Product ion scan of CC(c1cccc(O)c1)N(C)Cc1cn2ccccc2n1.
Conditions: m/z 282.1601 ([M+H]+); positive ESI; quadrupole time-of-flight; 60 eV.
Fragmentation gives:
strong (>30%): 77.039 105.045 131.061
medium (5-30%): 78.035 91.055 93.070 103.055 121.065
Ion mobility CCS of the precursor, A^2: 168.3
